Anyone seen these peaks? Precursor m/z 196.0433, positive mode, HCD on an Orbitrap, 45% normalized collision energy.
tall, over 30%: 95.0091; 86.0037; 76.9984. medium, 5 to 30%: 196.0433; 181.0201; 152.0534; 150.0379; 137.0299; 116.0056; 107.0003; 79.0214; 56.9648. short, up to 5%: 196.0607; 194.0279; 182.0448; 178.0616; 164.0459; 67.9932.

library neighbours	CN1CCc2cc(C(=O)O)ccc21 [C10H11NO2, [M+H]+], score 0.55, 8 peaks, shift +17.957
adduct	[M+H-H2O]+
candidate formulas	C9H9ClFN3 (-1.5 ppm), C6H12FNO4S (-2.4 ppm), C9H11NO3S (+2.9 ppm), C7H13F2NS2 (+3.9 ppm); 5 CHNOPSFCl formulas within 5 ppm
formula	C9H11NO3S
precursor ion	C9H10NO2S+
smiles	Cc1nc(C2CCCO2)sc1C(=O)O
